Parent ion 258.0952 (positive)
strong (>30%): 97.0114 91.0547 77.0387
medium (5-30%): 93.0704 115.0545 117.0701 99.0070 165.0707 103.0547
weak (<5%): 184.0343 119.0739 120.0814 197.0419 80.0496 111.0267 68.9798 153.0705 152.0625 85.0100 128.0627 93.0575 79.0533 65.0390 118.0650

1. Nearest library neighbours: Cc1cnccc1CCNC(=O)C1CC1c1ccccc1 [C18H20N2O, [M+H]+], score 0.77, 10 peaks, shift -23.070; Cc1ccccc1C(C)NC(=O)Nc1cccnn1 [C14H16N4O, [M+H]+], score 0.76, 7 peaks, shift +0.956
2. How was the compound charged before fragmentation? [M+H-CH3OH]+
3. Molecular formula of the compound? C16H19NO2S
4. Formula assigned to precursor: C15H16NOS+
5. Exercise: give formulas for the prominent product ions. 97.0114 C5H5S+; 91.0547 C7H7+; 77.0387 C6H5+
6. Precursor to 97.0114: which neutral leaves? C10H11NO
7. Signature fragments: 91.0547 = benzyl/tropylium; 77.0387 = phenyl
8. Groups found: amide, methoxy, benzene ring, thiophene
9. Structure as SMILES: COCc1ccc(CNC(=O)CCc2cccs2)cc1
10. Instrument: Bruker timsTOF Pro 2
11. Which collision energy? 60 eV
12. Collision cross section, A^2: 149.5
